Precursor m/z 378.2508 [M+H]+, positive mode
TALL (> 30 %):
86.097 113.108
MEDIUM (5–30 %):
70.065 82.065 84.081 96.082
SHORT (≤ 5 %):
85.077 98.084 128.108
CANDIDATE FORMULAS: C19H31N5O3 (+2.2 ppm), C14H31F4N5O2 (+5.7 ppm), C19H34ClF2N3 (+6.9 ppm); 20 CHNOPSFCl formulas within 10 ppm
FORMULA: C19H31N5O3
FRAGMENTS: 113.108 C6H13N2+, 86.097 C5H12N+, 84.081 C5H10N+, 82.065 C5H8N+, 70.065 C4H8N+
DIAGNOSTIC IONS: 86.097 = leucine/isoleucine immonium
RDBE: 7
SMILES: CC(=O)NC(CC(C)C)C(=O)N1CCCN(Cc2noc(C3CC3)n2)CC1
INSTRUMENT: Bruker timsTOF Pro 2
COLLISION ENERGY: 60 eV
CCS: 195.0
